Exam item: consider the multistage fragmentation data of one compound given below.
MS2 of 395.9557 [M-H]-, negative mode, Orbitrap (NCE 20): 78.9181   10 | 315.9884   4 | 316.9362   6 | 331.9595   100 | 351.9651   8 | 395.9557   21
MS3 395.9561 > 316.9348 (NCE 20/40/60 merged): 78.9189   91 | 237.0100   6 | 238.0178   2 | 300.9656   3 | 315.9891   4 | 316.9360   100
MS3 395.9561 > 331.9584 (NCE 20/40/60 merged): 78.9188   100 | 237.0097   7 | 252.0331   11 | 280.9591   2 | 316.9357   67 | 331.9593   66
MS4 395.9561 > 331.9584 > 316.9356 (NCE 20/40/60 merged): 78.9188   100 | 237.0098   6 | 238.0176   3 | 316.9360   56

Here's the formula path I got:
C15H9BrClFN3O2- -(CHFO2)-> C14H8BrClN3- -(CH3)-> C13H5BrClN3-
FORMULA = C15H10BrClFN3O2
SMILES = Cn1cnc2c(F)c(Nc3ccc(Br)cc3Cl)c(C(=O)O)cc21
